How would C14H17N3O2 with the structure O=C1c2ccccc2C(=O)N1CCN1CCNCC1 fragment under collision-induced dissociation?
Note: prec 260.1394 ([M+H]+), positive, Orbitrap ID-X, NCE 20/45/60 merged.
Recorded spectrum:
s (> 30 %) | 147.0439 / 174.0551 / 260.1393
m (5–30 %) | 129.0333 / 130.0286
w (≤ 5 %) | 133.0282
